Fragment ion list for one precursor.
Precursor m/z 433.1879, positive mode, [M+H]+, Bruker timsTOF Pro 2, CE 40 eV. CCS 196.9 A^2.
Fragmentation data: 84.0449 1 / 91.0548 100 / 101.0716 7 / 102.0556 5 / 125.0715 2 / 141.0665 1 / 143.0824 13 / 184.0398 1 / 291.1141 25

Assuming [M+H]+, what neutral mass results? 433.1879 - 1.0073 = 432.1806 Da.
171 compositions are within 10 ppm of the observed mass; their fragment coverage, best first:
C17H24N10O2S +0.4 ppm, 100%
C17H29F4N2O4P +1.2 ppm, 100%
C15H26FN8O4P +1.8 ppm, 100%
C24H24N4O4 +2.0 ppm, 100%
C16H25F5N4O4 +2.4 ppm, 100%
Parsimony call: C24H24N4O4 (+2.0 ppm, RDBE 15) beats C17H24N10O2S, which covers the fragments equally but needs more heteroatom kinds.
Interpretation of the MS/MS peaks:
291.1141 C18H15N2O2+, loss of C6H10N2O2
143.0824 C6H11N2O2+, loss of C18H14N2O2
101.0716 C4H9N2O+, loss of C20H16N2O3
91.0548 C7H7+, loss of C17H18N4O4; benzyl/tropylium
Annotated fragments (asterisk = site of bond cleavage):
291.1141 *C12CCC(=O)N1c1ccccc1C(=O)N2Cc1ccccc1
143.0824 *C(=O)NC1CN(C(C)=O)C1
91.0548 *Cc1ccccc1
What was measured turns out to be CC(=O)N1CC(NC(=O)C23CCC(=O)N2c2ccccc2C(=O)N3Cc2ccccc2)C1, i.e. C24H24N4O4.
